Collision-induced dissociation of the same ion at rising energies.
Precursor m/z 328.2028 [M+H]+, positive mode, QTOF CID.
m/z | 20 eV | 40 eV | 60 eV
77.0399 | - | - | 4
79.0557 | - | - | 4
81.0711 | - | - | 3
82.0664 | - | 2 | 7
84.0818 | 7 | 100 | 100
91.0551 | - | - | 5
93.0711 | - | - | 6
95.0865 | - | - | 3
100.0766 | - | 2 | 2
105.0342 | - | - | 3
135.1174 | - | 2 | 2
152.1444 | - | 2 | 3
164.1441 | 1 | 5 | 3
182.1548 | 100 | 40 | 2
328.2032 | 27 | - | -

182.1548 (C11H20NO+) is most intense at low collision energy but is overtaken by 84.0818 (C5H10N+) at high collision energy.
Write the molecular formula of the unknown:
C19H25N3O2
2D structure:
OC1CCCCC1C1CCCN1Cc1nnc(-c2ccccc2)o1
What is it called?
2-{1-[(5-phenyl-1,3,4-oxadiazol-2-yl)methyl]pyrrolidin-2-yl}cyclohexan-1-ol
